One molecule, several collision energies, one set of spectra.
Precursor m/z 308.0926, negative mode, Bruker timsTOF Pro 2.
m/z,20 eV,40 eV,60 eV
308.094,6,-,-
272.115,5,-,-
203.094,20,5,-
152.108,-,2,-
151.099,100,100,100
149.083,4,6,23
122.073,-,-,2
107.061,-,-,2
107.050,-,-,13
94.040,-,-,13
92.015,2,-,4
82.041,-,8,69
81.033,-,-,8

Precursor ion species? [M-H]-. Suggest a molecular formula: C13H16ClN5O2. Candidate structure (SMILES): Cc1noc(Cl)c1CC(=O)N1CCCC(c2nnc[nH]2)C1. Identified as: 2-(5-chloro-3-methyl-1,2-oxazol-4-yl)-1-[3-(4H-1,2,4-triazol-3-yl)piperidin-1-yl]ethan-1-one.
